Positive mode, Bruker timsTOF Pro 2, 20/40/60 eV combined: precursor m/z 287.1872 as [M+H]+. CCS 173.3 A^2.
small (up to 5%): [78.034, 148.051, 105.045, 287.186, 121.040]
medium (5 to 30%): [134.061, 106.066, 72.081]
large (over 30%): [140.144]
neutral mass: 286.1794
formula: C16H22N4O
groups: tertiary amine, pyridine, piperidine
smiles: CCC1CCCN(C(C)c2nc(-c3ccncc3)no2)C1
name: 4-{5-[1-(3-ethylpiperidin-1-yl)ethyl]-1,2,4-oxadiazol-3-yl}pyridine
